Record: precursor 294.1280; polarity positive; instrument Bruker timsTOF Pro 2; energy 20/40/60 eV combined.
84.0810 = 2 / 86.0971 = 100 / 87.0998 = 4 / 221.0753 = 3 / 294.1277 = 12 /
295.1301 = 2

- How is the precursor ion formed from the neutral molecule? [M+H]+
- What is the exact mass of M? 293.1198
- Assigned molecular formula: C14H19N3O2S
- Assign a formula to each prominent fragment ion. 86.0971 C5H12N+
- Determine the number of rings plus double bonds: 7
- What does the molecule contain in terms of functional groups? amide, methoxy, tertiary amine, benzene ring, thiazole
- Predicted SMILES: C(C)(C)(C(=O)Nc1nc2ccc(OC)cc2s1)N(C)C
